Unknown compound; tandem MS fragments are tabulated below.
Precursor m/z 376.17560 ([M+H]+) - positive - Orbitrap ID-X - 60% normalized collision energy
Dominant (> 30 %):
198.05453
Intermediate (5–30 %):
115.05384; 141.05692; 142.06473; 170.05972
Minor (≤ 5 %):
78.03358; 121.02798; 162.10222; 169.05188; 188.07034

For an [M+H]+ ion, the uncharged species has mass 376.17560 - 1.0073 = 375.1683 Da.
Accurate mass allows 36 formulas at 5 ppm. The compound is C21H21N5O2 (-3.2 ppm, 14 rings plus double bonds).
Annotated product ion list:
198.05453 C12H8NO2+, loss of C9H14N4
188.07034 C11H10NO2+, loss of C10H12N4
170.05972 C11H8NO+, loss of C10H14N4O
142.06473 C10H8N+, loss of C11H14N4O2
141.05692 C10H7N+, loss of C11H15N4O2
Spectrum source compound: Nc1nccc(C2CCCN(C(=O)c3ccc(Oc4cccnc4)cc3)C2)n1, C21H21N5O2.
